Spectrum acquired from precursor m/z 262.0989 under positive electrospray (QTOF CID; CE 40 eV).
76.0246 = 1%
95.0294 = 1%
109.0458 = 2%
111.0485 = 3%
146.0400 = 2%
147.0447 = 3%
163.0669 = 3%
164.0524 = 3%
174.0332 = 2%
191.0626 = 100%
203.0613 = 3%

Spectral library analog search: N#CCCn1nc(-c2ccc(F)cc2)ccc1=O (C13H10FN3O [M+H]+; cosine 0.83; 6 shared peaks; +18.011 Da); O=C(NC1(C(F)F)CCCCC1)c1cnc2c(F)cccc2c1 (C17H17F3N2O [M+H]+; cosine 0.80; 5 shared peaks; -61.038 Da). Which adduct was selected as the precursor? [M+H]+. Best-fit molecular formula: C13H12FN3O2. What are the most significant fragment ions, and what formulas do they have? 191.0626 C10H8FN2O+. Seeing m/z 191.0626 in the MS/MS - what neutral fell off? C3H5NO. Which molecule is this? 3-[3-(4-fluorophenyl)-6-oxo-1,6-dihydropyridazin-1-yl]propanamide. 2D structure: NC(=O)CCn1nc(-c2ccc(F)cc2)ccc1=O.
